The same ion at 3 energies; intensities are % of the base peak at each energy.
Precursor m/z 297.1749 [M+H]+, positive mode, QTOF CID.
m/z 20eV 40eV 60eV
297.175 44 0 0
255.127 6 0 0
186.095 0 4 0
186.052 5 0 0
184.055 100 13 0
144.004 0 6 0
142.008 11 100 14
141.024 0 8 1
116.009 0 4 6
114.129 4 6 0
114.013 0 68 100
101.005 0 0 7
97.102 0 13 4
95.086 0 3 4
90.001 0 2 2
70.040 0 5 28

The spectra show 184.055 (C7H10N3OS+) as the strongest signal at low energy, with 114.013 (C3H4N3S+) taking its place at high energy.
- Major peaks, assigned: 184.055 C7H10N3OS+, 142.008 C4H4N3OS+, 114.013 C3H4N3S+, 97.102 C7H13+, 70.040 C2H4N3+
- Identify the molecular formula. C14H24N4OS
- Can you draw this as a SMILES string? C1CCC(CNC(=O)CSc2nncn2C(C)C)CC1
